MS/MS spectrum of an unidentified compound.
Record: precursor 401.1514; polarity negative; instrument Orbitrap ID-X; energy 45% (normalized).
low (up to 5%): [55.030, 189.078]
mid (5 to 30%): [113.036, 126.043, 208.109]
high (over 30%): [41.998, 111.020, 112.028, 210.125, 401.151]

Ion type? [M-H]-
What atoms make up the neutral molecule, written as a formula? C19H23ClN6O2
Annotation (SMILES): Cn1c(CN2CCC(C3(C)NC(=O)NC3=O)CC2)nnc1-c1ccc(Cl)cc1
